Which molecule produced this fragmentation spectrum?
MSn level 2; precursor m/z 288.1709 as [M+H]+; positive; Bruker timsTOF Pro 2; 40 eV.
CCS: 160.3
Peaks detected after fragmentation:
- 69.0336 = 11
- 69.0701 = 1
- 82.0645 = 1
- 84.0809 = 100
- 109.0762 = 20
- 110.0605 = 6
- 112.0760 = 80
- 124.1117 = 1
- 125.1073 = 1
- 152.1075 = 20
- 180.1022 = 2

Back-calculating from [M+H]+, 288.1709 - 1.0073 yields a neutral mass of 287.1636 Da.
Candidates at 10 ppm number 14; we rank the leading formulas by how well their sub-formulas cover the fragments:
C16H21N3O2 +0.9 ppm, 99%
C13H22FN3O3 -3.1 ppm, 99%
C9H18FN9O +6.2 ppm, 98%
C14H26NO3P -4.9 ppm, 90%
Tied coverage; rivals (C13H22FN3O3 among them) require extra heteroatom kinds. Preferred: C16H21N3O2, +0.9 ppm, RDBE 8.
Fragment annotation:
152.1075 C9H14NO+, loss of C7H8N2O
112.0760 C6H10NO+, loss of C10H12N2O
110.0605 C6H8NO+, loss of C10H14N2O
109.0762 C6H9N2+, loss of C10H13NO2
84.0809 C5H10N+, loss of C11H12N2O2; tetrahydropyridinium (piperidine type)
69.0336 C4H5O+, loss of C12H17N3O
We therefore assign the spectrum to CN(C(=O)C1CCCN(C(=O)C2CC2)C1)c1ccccn1, a compound of formula C16H21N3O2.
